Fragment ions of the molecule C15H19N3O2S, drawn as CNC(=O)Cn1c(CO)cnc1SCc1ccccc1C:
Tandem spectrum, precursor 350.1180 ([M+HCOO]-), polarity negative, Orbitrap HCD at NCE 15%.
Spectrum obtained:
msms <- data.frame(peak_mz = c(200.0484, 304.1104, 137.0419, 44.9976, 166.0609, 170.0380, 182.0380, 198.0330),
  ab = c(100.0, 97.8, 59.5, 28.1, 25.9, 9.1, 3.7, 2.7))
